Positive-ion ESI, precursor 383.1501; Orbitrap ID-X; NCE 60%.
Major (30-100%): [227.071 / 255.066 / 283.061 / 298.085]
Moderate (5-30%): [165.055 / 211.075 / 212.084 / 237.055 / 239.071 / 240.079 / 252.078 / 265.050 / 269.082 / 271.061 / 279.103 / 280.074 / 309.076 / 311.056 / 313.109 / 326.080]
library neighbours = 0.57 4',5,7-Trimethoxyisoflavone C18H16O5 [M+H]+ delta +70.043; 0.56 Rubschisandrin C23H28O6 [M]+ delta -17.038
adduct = [M+H-H2O]+
candidate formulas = C19H24F3N2O2P (+1.6 ppm), C16H20N10OS (-2.1 ppm), C22H24O7 (+3.0 ppm); 68 CHNOPSFCl formulas within 5 ppm
formula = C22H24O7
precursor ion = C22H23O6+
rdbe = 11
class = Tannins
np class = Shikimates and Phenylpropanoids > Lignans > Dibenzocyclooctadienes lignans
smiles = c12cc3c(c(OC)c1OCO2)C12C(=O)C(OC)=C(OC)C=C1CC(C)C2(C)C3O
name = Heteroclitin G
main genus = Kadsura
